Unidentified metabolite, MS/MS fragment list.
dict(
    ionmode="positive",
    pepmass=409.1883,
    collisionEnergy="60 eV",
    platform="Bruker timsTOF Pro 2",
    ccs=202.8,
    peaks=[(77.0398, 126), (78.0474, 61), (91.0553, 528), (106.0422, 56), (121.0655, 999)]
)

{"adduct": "[M+H]+", "formula": "C22H24N4O4", "smiles": "CCCc1nc2c3cc(OC)c(OC)cc3n(Cc3cccc(OC)c3)c(=O)n2n1"}
